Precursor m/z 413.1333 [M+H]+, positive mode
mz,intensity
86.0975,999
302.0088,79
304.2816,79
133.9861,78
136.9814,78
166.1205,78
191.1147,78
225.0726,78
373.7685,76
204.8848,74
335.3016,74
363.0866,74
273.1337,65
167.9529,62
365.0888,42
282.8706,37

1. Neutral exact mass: 412.1257
2. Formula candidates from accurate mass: C22H21FN2O3S (+0.8 ppm), C16H29ClF4OS2 (-5.9 ppm), C17H27F2O5PS (-6.0 ppm), C21H20F4O4 (-9.1 ppm); 207 CHNOPSFCl formulas within 10 ppm
3. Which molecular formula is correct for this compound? C22H21FN2O3S
4. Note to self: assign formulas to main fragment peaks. 365.0888 C21H16FNO2S+
5. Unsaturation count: 13
6. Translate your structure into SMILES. COCc1c(C(=O)N2CCNC(=O)C2c2ccccc2C)sc2cccc(F)c12
7. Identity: 4-[4-fluoro-3-(methoxymethyl)-1-benzothiophene-2-carbonyl]-3-(2-methylphenyl)piperazin-2-one
8. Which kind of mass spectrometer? Bruker timsTOF Pro 2
9. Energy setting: 60 eV
10. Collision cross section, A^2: 279.1
